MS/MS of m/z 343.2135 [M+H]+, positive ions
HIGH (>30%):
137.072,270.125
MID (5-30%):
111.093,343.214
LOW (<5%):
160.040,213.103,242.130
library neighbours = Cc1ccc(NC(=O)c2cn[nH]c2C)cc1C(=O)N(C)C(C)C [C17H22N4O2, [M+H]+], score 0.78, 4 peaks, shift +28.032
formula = C19H26N4O2
smiles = Cc1ccc(NC(=O)c2c(C)nn(C)c2C)cc1C(=O)N(C)C(C)C
instrument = Bruker timsTOF Pro 2
collision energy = stepped 20/40/60 eV
ccs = 189.0
